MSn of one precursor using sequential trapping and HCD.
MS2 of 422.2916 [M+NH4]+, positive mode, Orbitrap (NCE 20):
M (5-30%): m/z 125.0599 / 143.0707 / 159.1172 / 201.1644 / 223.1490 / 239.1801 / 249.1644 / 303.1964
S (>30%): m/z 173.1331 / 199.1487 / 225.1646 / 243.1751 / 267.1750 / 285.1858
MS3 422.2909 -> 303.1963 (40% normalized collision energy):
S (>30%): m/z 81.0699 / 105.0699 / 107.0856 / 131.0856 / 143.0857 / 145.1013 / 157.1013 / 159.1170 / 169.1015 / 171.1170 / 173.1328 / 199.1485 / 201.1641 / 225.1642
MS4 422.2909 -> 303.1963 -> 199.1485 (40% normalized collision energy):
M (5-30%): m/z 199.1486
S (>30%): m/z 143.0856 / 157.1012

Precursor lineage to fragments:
C24H40NO5+ -(C5H13NO2)-> C19H27O3+ -(C4H8O3)-> C15H19+
Molecular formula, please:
C24H36O5
Is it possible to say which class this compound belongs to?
Delta valerolactones
NPClassifier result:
Polyketides; Cyclic polyketides
Structure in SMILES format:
C1(C)C=CC2=CC(C)CC(OC(=O)C(C)CC)C2C1CCC1CC(O)CC(=O)O1
Which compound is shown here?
lovastatin
Natural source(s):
Aspergillus terreus, Monascus ruber, Monascus purpureus, Monascus pilosus and others
